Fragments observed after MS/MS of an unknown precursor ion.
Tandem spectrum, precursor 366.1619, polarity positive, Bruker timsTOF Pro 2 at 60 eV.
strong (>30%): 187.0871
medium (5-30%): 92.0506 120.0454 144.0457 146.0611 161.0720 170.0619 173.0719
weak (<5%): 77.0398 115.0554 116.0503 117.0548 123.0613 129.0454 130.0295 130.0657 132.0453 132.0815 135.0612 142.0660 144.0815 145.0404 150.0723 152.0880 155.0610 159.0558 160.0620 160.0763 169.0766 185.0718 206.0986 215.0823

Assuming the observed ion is [M+H]+, M is 366.1619 - 1.0073 = 365.1546 Da.
Formula: C21H20FN3O2, +1.8 ppm, RDBE 13 (one of 73 candidates at 10 ppm).
What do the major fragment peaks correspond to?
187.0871 C11H11N2O+, loss of C10H10FNO
169.0766 C11H9N2+, loss of C10H12FNO2
152.0880 C9H11FN+, loss of C12H10N2O2
150.0723 C9H9FN+, loss of C12H12N2O2
123.0613 C8H8F+, loss of C13H13N3O2
The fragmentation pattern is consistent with O=C(CCCc1nc2ccccc2c(=O)[nH]1)N1CCc2ccc(F)cc2C1, formula C21H20FN3O2.
